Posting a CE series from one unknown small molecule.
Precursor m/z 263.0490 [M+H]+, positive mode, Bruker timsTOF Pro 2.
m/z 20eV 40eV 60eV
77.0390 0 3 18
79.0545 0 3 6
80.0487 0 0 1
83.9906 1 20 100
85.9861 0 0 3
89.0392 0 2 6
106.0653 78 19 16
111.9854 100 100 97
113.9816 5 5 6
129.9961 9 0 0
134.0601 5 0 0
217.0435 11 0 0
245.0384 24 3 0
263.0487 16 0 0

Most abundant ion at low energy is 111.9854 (C4H2NOS+); at high energy it is 83.9906 (C3H2NS+).
Peak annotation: 245.0384 C12H9N2O2S+, 217.0435 C11H9N2OS+, 111.9854 C4H2NOS+, 106.0653 C7H8N+, 83.9906 C3H2NS+, 77.0390 C6H5+
What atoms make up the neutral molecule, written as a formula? C12H10N2O3S
Predicted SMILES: O=C(O)Cc1ccc(NC(=O)c2cscn2)cc1
